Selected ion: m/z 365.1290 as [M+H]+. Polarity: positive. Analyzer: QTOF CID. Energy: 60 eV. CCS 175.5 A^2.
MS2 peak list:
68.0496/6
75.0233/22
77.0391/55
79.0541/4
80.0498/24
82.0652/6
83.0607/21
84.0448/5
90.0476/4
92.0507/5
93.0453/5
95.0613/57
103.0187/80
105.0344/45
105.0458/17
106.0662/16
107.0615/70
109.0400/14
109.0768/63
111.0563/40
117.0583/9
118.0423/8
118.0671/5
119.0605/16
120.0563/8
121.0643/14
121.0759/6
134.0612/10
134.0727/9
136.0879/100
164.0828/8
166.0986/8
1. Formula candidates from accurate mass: C16H20N4O4S (+3.3 ppm), C9H20F3N6O4P (-5.1 ppm), C10H20ClF3N6O3 (-5.6 ppm); 114 CHNOPSFCl formulas within 10 ppm
2. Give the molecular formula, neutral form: C16H20N4O4S
3. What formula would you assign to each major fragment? 136.0879 C7H10N3+, 107.0615 C6H7N2+, 103.0187 C7H3O+
4. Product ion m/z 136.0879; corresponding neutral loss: C9H11NO4S
5. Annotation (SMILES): Cn1cc(C2CN(S(=O)(=O)c3ccc(C(=O)NC)cc3)CCO2)cn1
6. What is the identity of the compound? N-methyl-4-{[2-(1-methyl-1H-pyrazol-4-yl)morpholin-4-yl]sulfonyl}benzamide
